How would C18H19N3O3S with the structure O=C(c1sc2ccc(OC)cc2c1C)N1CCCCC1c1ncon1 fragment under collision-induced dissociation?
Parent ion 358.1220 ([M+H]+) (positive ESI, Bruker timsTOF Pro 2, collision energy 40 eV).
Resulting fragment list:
strong (>30%): 205.0325 [C11H9O2S+]
medium (5-30%): 134.0192 [C8H6S+] 177.0373 [C10H9OS+]
weak (<5%): 162.0139
Ion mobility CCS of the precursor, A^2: 182.7
